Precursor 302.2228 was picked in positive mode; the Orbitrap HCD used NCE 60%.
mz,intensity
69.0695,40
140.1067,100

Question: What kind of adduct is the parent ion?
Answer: [M+H]+
Question: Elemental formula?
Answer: C18H27N3O
Question: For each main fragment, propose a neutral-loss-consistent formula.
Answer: 140.1067 C8H14NO+, 69.0695 C5H9+
Question: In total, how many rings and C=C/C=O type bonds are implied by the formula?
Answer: 7
Question: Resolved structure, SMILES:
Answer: O=C(NCCN1CCN(c2ccccc2)CC1)C1CCCC1
